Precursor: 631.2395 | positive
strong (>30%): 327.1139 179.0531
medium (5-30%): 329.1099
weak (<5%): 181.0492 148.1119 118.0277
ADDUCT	[2M+Na]+
FORMULA	C16H20N2O2S
GROUPS	amide, thiophene
NAME	N-methyl-N-[(5-methyl-1,2-oxazol-3-yl)methyl]-4H,5H,6H,7H,8H-cyclohepta[b]thiophene-2-carboxamide
SMILES	Cc1cc(CN(C)C(=O)c2cc3c(s2)CCCCC3)no1
INSTRUMENT	Bruker timsTOF Pro 2
COLLISION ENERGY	60 eV
CCS	251.1
